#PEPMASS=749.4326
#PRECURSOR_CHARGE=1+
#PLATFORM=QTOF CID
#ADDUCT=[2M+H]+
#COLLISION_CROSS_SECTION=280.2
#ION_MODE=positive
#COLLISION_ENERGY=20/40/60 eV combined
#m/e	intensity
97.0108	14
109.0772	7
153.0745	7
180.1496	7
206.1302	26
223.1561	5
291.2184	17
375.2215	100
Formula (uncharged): C20H30N4OS
Enter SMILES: CC(C)CC(NC(=O)N1Cc2cnn(C)c2CC(C)(C)C1)c1cccs1
Title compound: 1,7,7-trimethyl-N-[3-methyl-1-(thiophen-2-yl)butyl]-1H,4H,5H,6H,7H,8H-pyrazolo[4,3-c]azepine-5-carboxamide
